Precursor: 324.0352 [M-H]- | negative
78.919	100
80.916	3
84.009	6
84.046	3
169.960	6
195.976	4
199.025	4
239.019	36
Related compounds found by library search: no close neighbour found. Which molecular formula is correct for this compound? C13H16BrN3O2. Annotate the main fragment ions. 239.019 C10H12BrN2-; 195.976 C8H7BrN-; 169.960 C6H5BrN-; 84.009 C3H2NO2-; 78.919 Br-. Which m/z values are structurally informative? 78.919 = bromide. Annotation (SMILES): NC(=O)CC(=O)N1CCN(c2cccc(Br)c2)CC1. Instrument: Bruker timsTOF Pro 2. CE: 40 eV. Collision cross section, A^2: 173.8.
